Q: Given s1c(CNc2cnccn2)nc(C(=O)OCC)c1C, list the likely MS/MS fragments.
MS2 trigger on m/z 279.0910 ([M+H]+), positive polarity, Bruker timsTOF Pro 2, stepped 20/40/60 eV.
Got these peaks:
68.980 <6>
79.030 <20> (C4H3N2+)
81.045 <8> (C4H5N2+)
82.995 <14> (C4H3S+)
100.022 <14> (C4H6NS+)
108.056 <68> (C5H6N3+)
110.006 <30> (C5H4NS+)
119.048 <6>
126.001 <12> (C5H4NOS+)
138.001 <65> (C6H4NOS+)
152.028 <10>
156.012 <20> (C6H6NO2S+)
184.043 <94> (C8H10NO2S+)
205.055 <100> (C9H9N4S+)
233.050 <61> (C10H9N4OS+)
279.091 <21> (C12H15N4O2S+)
CCS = 161.1
